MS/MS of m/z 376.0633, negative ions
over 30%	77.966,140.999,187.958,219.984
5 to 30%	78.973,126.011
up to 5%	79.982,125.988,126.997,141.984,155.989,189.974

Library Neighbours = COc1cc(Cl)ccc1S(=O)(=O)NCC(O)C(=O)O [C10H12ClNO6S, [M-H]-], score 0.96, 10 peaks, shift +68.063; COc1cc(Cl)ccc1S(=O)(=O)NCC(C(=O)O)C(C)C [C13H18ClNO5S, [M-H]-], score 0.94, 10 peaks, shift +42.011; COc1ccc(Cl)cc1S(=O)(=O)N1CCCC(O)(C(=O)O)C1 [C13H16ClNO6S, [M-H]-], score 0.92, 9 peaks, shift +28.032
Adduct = [M-H]-
Formula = C15H20ClNO6S
Smiles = COc1cc(Cl)ccc1S(=O)(=O)NCC(C(=O)O)C1CCOCC1
Name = 3-(4-chloro-2-methoxybenzenesulfonamido)-2-(oxan-4-yl)propanoic acid
Instrument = Bruker timsTOF Pro 2
Collision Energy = 60 eV
Ccs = 183.0
